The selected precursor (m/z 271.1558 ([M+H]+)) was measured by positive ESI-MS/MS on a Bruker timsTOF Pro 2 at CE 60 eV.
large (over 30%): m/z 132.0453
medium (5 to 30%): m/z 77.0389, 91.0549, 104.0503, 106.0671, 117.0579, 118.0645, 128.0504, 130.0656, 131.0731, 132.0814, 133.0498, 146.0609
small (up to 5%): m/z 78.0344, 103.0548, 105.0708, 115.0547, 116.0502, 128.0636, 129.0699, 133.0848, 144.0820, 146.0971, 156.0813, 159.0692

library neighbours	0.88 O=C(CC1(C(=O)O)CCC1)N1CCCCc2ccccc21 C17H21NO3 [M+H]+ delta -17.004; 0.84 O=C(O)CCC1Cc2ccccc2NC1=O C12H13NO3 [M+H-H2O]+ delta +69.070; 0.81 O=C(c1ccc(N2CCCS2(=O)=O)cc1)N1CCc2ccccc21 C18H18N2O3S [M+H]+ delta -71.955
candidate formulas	C15H18N4O (+1.7 ppm), C11H23FO6 (+2.4 ppm), C9H20F2N4O3 (-6.7 ppm); 16 CHNOPSFCl formulas within 10 ppm
formula	C15H18N4O
fragments	132.0453 C8H6NO+; 117.0579 C8H7N+; 77.0389 C6H5+
smiles	CC1Cc2ccccc2N(C(=O)CCn2cncn2)C1
